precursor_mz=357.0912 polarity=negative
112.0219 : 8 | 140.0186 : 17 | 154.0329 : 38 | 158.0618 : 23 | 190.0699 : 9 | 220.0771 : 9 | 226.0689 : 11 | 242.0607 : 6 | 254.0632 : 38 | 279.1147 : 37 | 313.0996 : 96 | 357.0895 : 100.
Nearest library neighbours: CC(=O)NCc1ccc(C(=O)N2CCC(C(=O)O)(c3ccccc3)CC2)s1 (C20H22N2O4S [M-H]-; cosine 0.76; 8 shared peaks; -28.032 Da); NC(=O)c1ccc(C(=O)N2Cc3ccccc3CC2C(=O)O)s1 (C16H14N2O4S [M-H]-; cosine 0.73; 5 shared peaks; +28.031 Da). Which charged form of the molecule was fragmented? [M-H]-. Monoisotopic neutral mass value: 358.0987. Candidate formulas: C18H18N2O4S (-0.7 ppm), C9H23N6O3PS2 (-7.2 ppm), C14H18N2O9 (-7.7 ppm); 119 CHNOPSFCl formulas within 10 ppm. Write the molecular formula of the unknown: C18H18N2O4S. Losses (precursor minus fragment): CO2 (carbon dioxide) to 313.0996. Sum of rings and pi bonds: 11. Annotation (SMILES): CC(=O)NCc1ccc(C(=O)N2Cc3ccccc3CC2C(=O)O)s1. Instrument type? Bruker timsTOF Pro 2. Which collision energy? stepped 20/40/60 eV. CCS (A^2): 202.6.
